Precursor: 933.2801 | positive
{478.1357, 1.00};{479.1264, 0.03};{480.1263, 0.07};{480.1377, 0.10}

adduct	[2M+Na]+
formula	C22H25N5O2S2
instrument	Bruker timsTOF Pro 2
collision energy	40 eV
ccs	288.4
